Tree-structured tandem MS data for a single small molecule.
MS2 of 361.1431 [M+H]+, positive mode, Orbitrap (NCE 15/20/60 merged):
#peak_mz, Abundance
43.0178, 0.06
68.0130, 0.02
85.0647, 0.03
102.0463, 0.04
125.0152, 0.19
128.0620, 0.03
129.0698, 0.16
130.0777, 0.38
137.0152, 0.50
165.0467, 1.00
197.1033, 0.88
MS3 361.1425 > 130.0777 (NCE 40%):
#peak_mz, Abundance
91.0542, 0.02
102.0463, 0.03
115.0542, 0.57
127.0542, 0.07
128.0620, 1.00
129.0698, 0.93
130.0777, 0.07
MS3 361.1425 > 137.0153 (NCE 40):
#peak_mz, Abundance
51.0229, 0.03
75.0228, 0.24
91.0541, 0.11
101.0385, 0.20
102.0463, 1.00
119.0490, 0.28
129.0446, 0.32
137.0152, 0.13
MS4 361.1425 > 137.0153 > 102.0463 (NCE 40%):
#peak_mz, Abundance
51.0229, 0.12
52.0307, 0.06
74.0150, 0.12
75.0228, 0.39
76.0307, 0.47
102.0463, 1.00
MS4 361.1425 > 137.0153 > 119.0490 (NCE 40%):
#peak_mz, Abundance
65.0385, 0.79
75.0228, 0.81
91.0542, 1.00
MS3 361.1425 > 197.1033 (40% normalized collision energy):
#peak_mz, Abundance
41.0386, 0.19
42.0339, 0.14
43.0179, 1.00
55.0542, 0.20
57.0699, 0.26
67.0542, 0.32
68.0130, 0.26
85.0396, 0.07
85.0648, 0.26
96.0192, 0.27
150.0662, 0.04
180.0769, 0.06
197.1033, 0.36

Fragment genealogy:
C18H22ClN4O2+ -(C8H12ClN4O2)-> C10H10+
C18H22ClN4O2+ -(C10H16N4O2)-> C8H6Cl+ -(Cl)-> C8H6+
C18H22ClN4O2+ -(C10H9Cl)-> C8H13N4O2+
Elemental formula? C18H21ClN4O2
Top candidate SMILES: CC1(Cn2cc(C(=O)NC3(c4ccc(Cl)cc4)CCC3)nn2)COC1
What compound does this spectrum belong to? N-[1-(4-chlorophenyl)cyclobutyl]-1-[(3-methyloxetan-3-yl)methyl]-1H-1,2,3-triazole-4-carboxamide
